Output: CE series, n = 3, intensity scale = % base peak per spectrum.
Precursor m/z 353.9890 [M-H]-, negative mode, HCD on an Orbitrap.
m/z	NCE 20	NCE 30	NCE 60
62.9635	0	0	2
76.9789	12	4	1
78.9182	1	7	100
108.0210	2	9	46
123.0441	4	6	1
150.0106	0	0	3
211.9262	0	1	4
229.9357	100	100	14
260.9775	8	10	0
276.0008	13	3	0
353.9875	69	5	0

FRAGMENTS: 229.9357 C7H6BrNOP-; 76.9789 CH2O2P-
FORMULA: C14H15BrNO3P
SMILES: COc1ccc(OP(C)(=O)Nc2cccc(Br)c2)cc1
